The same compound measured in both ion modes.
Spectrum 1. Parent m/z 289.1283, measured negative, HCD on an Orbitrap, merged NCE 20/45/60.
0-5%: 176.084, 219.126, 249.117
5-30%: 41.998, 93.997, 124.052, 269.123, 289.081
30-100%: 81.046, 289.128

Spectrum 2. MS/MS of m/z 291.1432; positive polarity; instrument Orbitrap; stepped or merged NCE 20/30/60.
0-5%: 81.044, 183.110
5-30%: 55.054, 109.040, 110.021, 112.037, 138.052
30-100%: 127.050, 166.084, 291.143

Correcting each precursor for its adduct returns 290.1356 from 289.1283 as [M-H]-, 290.1359 from 291.1432 as [M+H]+.
- What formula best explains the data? C12H17F3N4O
- Annotated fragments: from the [M+H]+ precursor, 166.084 C7H11F3N+, 138.052 C5H7F3N+, 110.021 C3H3F3N+, 109.040 C5H5N2O+, 55.054 C4H7+
- SMILES: Cc1ncc(C(=O)NC2CCN(CC(F)(F)F)CC2)[nH]1
- What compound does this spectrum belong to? 2-methyl-N-[1-(2,2,2-trifluoroethyl)piperidin-4-yl]-1H-imidazole-4-carboxamide
